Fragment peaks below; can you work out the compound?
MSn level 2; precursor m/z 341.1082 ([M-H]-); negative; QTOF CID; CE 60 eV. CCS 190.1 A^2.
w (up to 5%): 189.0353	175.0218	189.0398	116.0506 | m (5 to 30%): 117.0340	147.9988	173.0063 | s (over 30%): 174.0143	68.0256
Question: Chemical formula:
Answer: C17H18N4O2S
Question: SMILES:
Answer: c1(-c2ccc(OC)cc2)csc(CNC(=O)C(C)n2cncn2)c1
